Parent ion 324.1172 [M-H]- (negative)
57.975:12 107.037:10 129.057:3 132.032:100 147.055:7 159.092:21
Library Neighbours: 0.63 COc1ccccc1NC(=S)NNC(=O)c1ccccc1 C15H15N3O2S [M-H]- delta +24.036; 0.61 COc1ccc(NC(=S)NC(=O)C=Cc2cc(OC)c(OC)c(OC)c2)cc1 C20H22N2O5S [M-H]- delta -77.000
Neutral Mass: 325.1249
Formula: C18H19N3OS
Fragments: 159.092 C10H11N2-; 107.037 C6H5NO-; 57.975 CNS-
Smiles: COc1ccc(NC(=S)NCCc2c[nH]c3ccccc23)cc1
Instrument: Orbitrap ID-X
Collision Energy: 60% (normalized)
